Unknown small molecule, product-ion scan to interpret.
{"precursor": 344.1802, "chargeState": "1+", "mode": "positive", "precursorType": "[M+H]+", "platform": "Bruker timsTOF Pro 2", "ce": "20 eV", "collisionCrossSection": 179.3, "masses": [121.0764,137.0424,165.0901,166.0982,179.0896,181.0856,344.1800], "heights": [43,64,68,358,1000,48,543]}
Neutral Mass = 343.1718
Precursor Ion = C19H26N3OS+
Formula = C19H25N3OS
Rdbe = 9
Groups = urea, thioether, benzene ring, pyridine
Smiles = CC(C)Sc1ccc(C(C)NC(=O)N(C)Cc2ccncc2)cc1
